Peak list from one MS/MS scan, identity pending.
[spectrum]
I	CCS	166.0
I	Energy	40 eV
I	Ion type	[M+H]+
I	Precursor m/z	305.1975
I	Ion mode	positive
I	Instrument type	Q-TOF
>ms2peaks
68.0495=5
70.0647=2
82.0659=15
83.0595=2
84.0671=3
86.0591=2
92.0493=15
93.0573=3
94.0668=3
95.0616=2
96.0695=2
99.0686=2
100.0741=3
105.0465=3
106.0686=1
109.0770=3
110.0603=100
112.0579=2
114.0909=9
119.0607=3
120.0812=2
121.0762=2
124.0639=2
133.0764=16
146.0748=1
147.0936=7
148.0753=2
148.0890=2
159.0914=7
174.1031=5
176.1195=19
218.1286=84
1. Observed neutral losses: C4H9NO (morpholine) to 218.1286
2. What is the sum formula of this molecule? C16H24N4O2
3. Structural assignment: O=C1CC(NCc2cccnc2)CN1CCN1CCOCC1
4. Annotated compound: 1-[2-(morpholin-4-yl)ethyl]-4-{[(pyridin-3-yl)methyl]amino}pyrrolidin-2-one
